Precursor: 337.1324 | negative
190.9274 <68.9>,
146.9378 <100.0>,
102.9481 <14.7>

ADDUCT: [M+Cl]-
NEUTRAL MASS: 302.1630
FORMULA: C17H22N2O3
INSTRUMENT: Orbitrap ID-X
COLLISION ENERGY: 20% (normalized)
